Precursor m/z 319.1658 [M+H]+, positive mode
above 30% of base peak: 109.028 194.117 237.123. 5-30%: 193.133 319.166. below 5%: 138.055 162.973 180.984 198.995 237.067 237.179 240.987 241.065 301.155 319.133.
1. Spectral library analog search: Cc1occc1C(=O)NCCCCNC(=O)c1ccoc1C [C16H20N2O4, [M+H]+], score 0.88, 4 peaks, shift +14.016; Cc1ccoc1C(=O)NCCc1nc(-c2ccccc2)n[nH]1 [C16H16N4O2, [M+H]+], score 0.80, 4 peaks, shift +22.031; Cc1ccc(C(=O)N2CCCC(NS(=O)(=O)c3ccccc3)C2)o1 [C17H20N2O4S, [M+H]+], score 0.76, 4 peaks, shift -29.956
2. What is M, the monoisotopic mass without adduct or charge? 318.1580
3. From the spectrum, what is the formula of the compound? C17H22N2O4
4. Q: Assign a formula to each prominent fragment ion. 237.123 C12H17N2O3+, 194.117 C11H16NO2+, 109.028 C6H5O2+
5. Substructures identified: amide, furan
6. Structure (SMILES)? Cc1ccc(C(=O)NCC(C)(C)CNC(=O)c2ccc(C)o2)o1
7. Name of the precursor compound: N-{2,2-dimethyl-3-[(5-methyl-2-furoyl)amino]propyl}-5-methyl-2-furamide
8. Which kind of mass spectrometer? Orbitrap ID-X
9. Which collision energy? NCE 20
